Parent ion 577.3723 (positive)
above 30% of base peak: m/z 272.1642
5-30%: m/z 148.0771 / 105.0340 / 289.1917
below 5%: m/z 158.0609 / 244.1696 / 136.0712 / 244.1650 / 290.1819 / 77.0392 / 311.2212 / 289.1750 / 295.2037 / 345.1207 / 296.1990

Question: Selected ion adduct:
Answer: [2M+H]+
Question: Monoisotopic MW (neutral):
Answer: 288.1838
Question: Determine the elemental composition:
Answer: C17H24N2O2
Question: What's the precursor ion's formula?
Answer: C34H49N4O4+
Question: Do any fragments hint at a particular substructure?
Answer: 105.0340 = benzoyl, 77.0392 = phenyl
Question: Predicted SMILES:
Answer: NC(=O)CN(CCC1CCCCC1)C(=O)c1ccccc1
Question: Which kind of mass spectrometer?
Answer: Bruker timsTOF Pro 2
Question: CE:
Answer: 20/40/60 eV combined
